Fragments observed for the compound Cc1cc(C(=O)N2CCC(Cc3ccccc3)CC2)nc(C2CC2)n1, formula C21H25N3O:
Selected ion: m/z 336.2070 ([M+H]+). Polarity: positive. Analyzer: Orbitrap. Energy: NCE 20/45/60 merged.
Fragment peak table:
  66.033 3
  68.049 15
  91.054 7
  92.049 5
  117.069 2
  133.076 41
  135.091 20
  143.060 3
  148.086 2
  174.128 3
  336.207 100
